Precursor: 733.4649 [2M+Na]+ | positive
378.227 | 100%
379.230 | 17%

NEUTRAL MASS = 355.2372
FORMULA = C20H29N5O
INSTRUMENT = Bruker timsTOF Pro 2
COLLISION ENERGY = 40 eV
CCS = 274.9
